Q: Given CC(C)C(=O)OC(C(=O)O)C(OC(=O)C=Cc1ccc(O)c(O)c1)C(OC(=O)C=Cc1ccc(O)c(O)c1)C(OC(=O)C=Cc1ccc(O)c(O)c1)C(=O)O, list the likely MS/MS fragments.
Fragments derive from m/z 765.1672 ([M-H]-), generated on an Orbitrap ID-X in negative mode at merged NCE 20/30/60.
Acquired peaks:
57.0342|8 C3H5O-, 85.0292|75 C4H5O2-, 135.0449|15 C8H7O2-, 179.0343|8 C9H7O4-, 191.0192|24, 261.0602|9, 279.0707|100, 441.1017|19 C19H21O12-
